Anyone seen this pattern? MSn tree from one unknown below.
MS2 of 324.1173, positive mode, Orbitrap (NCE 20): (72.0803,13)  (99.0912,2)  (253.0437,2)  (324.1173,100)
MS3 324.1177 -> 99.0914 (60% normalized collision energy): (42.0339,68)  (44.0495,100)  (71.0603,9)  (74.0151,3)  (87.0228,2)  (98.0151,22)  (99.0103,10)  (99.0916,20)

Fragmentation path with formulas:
C15H19FN3O2S+ -(C10H8FNO2S)-> C5H11N2+
What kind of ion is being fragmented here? [M+H]+. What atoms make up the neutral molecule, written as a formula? C15H18FN3O2S. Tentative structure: C1CNCC(C)N(S(=O)(=O)c2cccc3cncc(F)c23)C1. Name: Ripasudil.
